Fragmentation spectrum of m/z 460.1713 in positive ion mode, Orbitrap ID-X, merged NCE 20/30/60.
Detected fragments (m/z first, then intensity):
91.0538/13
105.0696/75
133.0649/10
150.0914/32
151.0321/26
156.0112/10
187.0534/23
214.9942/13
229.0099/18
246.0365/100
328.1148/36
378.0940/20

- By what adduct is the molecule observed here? [M+H]+
- Suggest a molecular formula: C23H29N3O3S2
- Which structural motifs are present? amide; aniline nitrogen; sulfonamide; benzene ring
- Please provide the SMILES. C(Cc1ccccc1)C(=O)NC(=S)Nc1ccc(S(=O)(=O)N(C)C2CCCCC2)cc1
- Molecule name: N-({4-[cyclohexyl(methyl)sulfamoyl]phenyl}carbamothioyl)-3-phenylpropanamide
